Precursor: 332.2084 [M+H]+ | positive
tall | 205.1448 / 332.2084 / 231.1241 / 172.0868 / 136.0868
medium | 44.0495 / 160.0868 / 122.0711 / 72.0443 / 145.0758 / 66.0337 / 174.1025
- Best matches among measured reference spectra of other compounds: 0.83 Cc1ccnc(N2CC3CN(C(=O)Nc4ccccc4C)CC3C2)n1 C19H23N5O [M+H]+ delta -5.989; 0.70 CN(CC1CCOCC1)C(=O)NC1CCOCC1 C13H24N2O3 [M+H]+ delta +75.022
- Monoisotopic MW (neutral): 331.2008
- Candidate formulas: C17H25N5O2 (+0.9 ppm), C12H26ClN9 (+3.5 ppm), C12H25F4N5O (+4.8 ppm); 11 CHNOPSFCl formulas within 5 ppm
- Empirical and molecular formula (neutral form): C17H25N5O2
- DBE: 8
- Report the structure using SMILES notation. Cc1ccnc(N2CC3CN(C(=O)NC4CCOCC4)CC3C2)n1
- Instrument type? Orbitrap ID-X, MSn scans merged into one pseudo-MS2
- Which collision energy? NCE 20/30/40/60 merged
